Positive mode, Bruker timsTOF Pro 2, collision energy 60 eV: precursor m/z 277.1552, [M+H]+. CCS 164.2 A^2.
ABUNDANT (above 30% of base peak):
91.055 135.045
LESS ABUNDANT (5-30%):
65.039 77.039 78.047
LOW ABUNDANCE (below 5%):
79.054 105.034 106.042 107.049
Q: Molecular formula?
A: C15H20N2O3
Q: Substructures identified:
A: methoxy, aniline nitrogen, benzene ring
Q: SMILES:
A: COc1cccc(CNc2cc(C(C)C)on2)c1OC
Q: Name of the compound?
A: N-[(2,3-dimethoxyphenyl)methyl]-5-(propan-2-yl)-1,2-oxazol-3-amine
